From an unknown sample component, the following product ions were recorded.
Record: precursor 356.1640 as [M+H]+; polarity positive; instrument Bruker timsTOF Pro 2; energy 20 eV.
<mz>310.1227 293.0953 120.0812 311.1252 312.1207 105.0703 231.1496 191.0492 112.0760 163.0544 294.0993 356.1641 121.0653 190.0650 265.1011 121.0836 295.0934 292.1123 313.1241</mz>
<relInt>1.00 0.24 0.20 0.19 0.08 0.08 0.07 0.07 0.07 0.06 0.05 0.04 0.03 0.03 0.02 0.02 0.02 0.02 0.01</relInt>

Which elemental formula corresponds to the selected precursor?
C16H26N3O4S+
Assigned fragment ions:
310.1227 C14H20N3O3S+, 293.0953 C14H17N2O3S+, 231.1496 C14H19N2O+, 120.0812 C8H10N+, 105.0703 C8H9+
How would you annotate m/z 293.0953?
C14H17N2O3S+
Which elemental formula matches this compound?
C16H25N3O4S
Top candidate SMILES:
CCOCc1ccccc1CNC(=O)C1CCN(S(N)(=O)=O)CC1
Proper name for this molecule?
N-{[2-(ethoxymethyl)phenyl]methyl}-1-sulfamoylpiperidine-4-carboxamide
